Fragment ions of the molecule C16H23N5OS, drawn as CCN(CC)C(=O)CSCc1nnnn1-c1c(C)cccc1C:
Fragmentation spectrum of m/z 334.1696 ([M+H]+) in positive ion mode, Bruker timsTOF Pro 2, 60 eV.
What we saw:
dominant [above 30% of base peak]: 108.0464, 132.0677, 145.0753, 147.0914
intermediate [5-30%]: 86.0975 [C5H12N+], 106.0635, 130.0647, 159.0929
